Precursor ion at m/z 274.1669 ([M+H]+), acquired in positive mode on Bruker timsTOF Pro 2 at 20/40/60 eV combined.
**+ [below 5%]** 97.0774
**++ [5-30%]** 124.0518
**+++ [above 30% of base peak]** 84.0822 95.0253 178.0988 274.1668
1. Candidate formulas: C14H19N5O (+2.4 ppm), C12H24N3O2P (-3.6 ppm), C8H21F2N5O3 (-5.9 ppm), C13H23NO5 (+7.3 ppm); 10 CHNOPSFCl formulas within 10 ppm
2. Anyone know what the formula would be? C14H19N5O
3. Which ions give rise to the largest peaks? 178.0988 C9H12N3O+, 95.0253 C4H3N2O+, 84.0822 C5H10N+
4. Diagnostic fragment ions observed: 84.0822 = tetrahydropyridinium (piperidine type)
5. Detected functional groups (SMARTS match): amide, piperidine, pyrazole
6. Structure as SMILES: Cc1cc(C)n(C2CCCN(C(=O)c3cc[nH]n3)C2)n1
